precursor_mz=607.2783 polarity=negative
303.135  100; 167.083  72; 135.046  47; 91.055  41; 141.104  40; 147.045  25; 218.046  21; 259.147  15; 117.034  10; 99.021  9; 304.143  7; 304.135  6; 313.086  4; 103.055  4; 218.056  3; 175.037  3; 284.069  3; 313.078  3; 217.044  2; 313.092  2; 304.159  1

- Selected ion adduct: [2M-H]-
- Neutral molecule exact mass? 304.1423
- Which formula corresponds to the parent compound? C16H20N2O4
- Main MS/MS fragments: 303.135 C16H19N2O4-, 167.083 C8H11N2O2-, 141.104 C7H13N2O-, 135.046 C8H7O2-, 91.055 C7H7-
- Assigned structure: O=C(Cc1cccc(C(=O)O)c1)NCC(=O)N1CCCCC1
- Which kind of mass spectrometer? Bruker timsTOF Pro 2
- CE: 60 eV
- Collision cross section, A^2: 230.8
